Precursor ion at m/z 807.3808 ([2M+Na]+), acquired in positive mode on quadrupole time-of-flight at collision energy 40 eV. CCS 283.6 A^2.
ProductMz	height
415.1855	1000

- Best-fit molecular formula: C21H24N6O2
- Equivalents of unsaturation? 13
